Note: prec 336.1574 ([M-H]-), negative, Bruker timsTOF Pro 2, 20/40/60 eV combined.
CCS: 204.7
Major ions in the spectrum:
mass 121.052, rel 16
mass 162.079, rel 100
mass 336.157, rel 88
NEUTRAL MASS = 337.1651
CANDIDATE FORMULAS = C17H19N7O (-1.3 ppm), C12H19F4N7 (+2.6 ppm), C16H32ClNS2 (-5.3 ppm), C9H23F4N7S (-7.4 ppm), C19H25F2NS (-8.6 ppm); 35 CHNOPSFCl formulas within 10 ppm
FORMULA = C17H19N7O
PRECURSOR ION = C17H18N7O-
FRAGMENTS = 162.079 C7H8N5-
SMILES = Cc1nc(NC2CC(=O)N(C)C2c2cccnc2)c2cnn(C)c2n1
